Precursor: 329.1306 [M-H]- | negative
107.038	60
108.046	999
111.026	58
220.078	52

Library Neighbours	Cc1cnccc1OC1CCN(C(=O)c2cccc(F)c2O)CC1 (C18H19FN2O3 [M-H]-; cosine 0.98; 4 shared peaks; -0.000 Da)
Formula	C18H19FN2O3
Smiles	Cc1cnccc1OC1CCN(C(=O)c2c(O)cccc2F)CC1
Instrument	Bruker timsTOF Pro 2
Collision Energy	40 eV
Ccs	180.8
